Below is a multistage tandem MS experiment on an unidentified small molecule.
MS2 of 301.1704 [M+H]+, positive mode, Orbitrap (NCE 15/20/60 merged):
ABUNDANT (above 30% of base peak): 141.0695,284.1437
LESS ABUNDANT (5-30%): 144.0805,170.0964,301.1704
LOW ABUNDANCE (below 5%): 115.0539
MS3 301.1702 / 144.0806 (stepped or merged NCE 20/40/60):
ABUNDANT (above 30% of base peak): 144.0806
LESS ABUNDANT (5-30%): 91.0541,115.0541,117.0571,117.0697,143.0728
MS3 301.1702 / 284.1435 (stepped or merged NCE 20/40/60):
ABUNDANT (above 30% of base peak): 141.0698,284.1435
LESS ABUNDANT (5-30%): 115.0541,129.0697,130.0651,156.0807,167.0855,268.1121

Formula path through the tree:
C21H21N2+, minus C11H11N gives C10H10N+
C21H21N2+, minus H3N gives C21H18N+
Molecular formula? C21H20N2
Proposed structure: c1ccc2c(CNCCc3c[nH]c4ccccc34)cccc2c1
